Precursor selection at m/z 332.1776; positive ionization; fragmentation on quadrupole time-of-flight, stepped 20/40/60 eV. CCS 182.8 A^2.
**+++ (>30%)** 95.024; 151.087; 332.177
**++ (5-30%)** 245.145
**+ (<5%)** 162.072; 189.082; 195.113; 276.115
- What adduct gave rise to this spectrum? [M+H]+
- Anyone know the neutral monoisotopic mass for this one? 331.1696
- Looking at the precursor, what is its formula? C18H23FN3O2+
- What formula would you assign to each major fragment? 151.087 C8H11N2O+, 95.024 C4H3N2O+
- Which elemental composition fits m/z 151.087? C8H11N2O+
- Which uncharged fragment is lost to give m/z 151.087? C10H12FNO
- Empirical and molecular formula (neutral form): C18H22FN3O2
- Double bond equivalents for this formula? 9
- Detected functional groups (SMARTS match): amide, benzene ring, morpholine, pyrazole, aryl fluoride
- Any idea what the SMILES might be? CC(C)Cn1cc(C(=O)N2CCOC(c3cccc(F)c3)C2)cn1
